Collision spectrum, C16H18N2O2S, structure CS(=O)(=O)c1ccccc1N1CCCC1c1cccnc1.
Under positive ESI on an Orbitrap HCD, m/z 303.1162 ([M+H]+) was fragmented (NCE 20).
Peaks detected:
303.1161=100
224.1305=3
132.0803=41
130.0646=14
119.0725=5
106.0647=3
